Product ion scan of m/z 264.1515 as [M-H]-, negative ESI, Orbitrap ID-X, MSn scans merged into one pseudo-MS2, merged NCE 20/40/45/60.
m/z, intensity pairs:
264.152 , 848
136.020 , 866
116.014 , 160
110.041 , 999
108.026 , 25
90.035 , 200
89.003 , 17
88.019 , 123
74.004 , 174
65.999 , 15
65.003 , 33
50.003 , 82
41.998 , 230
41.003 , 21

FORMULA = C14H20FN3O
NAME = 4-(2-aminoethyl)-N-(3-fluorophenyl)piperidine-1-carboxamide
SMILES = NCCC1CCN(C(=O)Nc2cccc(F)c2)CC1
